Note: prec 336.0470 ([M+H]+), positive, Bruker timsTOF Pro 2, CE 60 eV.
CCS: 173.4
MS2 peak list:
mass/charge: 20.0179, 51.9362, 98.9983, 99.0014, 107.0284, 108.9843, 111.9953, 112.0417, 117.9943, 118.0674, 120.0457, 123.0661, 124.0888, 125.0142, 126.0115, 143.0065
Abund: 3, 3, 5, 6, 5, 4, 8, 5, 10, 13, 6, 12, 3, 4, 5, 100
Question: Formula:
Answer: C13H15ClFNO4S
Question: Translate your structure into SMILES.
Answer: O=C(O)C1CCCCN1S(=O)(=O)Cc1c(F)cccc1Cl
